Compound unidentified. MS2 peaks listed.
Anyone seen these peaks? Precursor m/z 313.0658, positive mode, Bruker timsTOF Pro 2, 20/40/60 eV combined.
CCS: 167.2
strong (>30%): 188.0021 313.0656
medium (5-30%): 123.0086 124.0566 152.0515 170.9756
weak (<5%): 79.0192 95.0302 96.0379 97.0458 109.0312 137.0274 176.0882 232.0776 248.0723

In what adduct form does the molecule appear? [M+H]+
Molecular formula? C13H13FN2O4S
Structure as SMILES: Cc1oc(C(=O)N(C)c2ccc(F)cc2)cc1S(N)(=O)=O
Name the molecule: N-(4-fluorophenyl)-N,5-dimethyl-4-sulfamoylfuran-2-carboxamide
